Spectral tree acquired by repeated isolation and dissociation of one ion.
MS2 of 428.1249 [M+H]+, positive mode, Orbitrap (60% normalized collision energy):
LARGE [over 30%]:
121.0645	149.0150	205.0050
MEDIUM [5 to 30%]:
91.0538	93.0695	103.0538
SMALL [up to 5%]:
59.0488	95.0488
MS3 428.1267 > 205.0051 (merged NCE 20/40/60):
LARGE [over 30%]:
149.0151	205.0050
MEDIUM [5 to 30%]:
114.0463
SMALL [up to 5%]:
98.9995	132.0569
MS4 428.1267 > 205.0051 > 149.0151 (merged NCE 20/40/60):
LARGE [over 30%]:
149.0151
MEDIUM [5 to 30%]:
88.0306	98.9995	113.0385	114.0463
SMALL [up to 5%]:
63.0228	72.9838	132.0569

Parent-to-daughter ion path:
C23H23ClNO5+ -(C12H17NO3)-> C11H6ClO2+ -(C2O2)-> C9H6Cl+
{"formula": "C23H22ClNO5", "smiles": "CC(C)(Oc1ccc(CCNC(=O)c2ccc(-c3ccc(Cl)cc3)o2)cc1)C(=O)O"}
